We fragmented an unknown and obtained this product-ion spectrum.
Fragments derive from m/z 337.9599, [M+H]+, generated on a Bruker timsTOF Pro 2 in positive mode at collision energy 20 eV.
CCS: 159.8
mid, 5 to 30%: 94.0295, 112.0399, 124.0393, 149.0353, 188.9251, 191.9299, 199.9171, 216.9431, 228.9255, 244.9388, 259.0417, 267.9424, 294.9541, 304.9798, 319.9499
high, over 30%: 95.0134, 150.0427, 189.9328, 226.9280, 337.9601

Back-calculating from [M+H]+, 337.9599 - 1.0073 yields a neutral mass of 336.9526 Da.
Elemental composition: C12H8BrN3O2S, +1.7 ppm, RDBE 10.
Fragments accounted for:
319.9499 C12H7BrN3OS+, loss of water (H2O)
259.0417 C12H9N3O2S+, loss of a bromine radical (Br)
199.9171 C6H3BrNS+, loss of C6H6N2O2
189.9328 C5H5BrNS+, loss of C7H4N2O2
188.9251 C5H4BrNS+, loss of C7H5N2O2
150.0427 C7H6N2O2+, loss of C5H3BrNS
149.0353 C7H5N2O2+, loss of C5H4BrNS
Record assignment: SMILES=Brc1cccnc1SCc1noc(-c2ccco2)n1; formula=C12H8BrN3O2S
Positional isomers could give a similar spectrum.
